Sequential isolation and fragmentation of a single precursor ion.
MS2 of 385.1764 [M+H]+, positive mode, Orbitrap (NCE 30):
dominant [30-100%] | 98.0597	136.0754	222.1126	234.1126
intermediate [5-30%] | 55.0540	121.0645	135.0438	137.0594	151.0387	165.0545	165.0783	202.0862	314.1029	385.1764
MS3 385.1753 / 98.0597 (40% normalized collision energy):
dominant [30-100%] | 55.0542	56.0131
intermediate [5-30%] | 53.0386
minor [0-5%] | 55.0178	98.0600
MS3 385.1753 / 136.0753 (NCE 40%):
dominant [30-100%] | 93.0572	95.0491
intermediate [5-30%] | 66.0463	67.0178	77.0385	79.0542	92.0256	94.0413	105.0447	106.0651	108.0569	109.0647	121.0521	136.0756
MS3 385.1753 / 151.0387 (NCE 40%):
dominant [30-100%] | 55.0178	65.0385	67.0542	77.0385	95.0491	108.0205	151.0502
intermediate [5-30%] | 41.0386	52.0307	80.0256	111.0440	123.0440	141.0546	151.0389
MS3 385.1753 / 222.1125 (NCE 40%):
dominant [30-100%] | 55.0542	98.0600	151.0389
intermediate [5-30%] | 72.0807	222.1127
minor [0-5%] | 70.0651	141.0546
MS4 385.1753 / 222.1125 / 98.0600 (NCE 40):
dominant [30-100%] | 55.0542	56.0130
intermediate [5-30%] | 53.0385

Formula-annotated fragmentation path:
C21H25N2O5+, minus C16H17NO4 gives C5H8NO+
C21H25N2O5+, minus C13H15NO4 gives C8H10NO+
C21H25N2O5+, minus C13H18N2O2 gives C8H7O3+
C21H25N2O5+, minus C9H9NO2 gives C12H16NO3+, minus C7H8O2 gives C5H8NO+
{"formula": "C21H24N2O5", "smiles": "c1cc(C(=O)N2CCCC2)cc(OC)c1OCC(=O)Nc1ccc(OC)cc1"}
